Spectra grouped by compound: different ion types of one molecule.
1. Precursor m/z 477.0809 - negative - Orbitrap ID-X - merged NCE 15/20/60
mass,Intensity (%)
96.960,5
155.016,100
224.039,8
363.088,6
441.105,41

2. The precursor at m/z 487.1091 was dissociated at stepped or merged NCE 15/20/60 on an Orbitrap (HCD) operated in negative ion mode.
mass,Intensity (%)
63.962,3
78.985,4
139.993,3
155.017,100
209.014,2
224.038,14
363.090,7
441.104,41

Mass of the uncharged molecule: 442.1115 from 477.0809 as [M+Cl]-; 442.1109 from 487.1091 as [M+HCOO]-.
- Top-ranked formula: C21H19FN4O4S
- Assign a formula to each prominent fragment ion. from the [M+HCOO]- precursor, 441.104 C21H18FN4O4S-; 224.038 C10H10NO3S-; 155.017 C7H7O2S-; 78.985 CH3O2S-; 63.962 O2S-
- Write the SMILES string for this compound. N1(Cc2ccn(-c3ccccc3F)n2)C(=O)NC(C)(c2ccc(S(C)(=O)=O)cc2)C1=O
